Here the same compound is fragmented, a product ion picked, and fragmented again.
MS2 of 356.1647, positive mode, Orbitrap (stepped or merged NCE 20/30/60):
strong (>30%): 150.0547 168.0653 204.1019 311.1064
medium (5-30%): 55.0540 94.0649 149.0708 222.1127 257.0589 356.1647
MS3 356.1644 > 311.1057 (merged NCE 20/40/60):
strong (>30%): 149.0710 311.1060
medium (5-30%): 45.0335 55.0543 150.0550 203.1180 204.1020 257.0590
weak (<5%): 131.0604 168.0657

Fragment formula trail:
C16H26N3O4S+ -(C2H7N)-> C14H19N2O4S+
{"adduct": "[M+H]+", "formula": "C16H25N3O4S", "class": "Pyridines and derivatives / Pyridinecarboxylic acids and derivatives", "smiles": "n1(CC2CC2)c(C)cc(C)c(C(=O)NCCS(=O)(=O)N(C)C)c1=O"}
